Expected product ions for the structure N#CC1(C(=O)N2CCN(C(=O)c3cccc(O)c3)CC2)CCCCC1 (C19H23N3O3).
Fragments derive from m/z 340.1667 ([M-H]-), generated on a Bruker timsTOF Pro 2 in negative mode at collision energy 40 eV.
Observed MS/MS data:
> 104.119 [4]
> 161.043 [53]
> 203.084 [100] (C11H11N2O2-)
> 231.070 [28]
> 314.163 [76] (C18H22N2O3-)
CCS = 204.6
